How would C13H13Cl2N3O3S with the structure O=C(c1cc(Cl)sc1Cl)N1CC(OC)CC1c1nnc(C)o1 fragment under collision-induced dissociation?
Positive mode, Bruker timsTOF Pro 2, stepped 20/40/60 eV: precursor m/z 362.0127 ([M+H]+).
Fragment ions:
106.945 14
150.918 12
178.912 100
277.981 18
362.014 7
CCS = 177.0
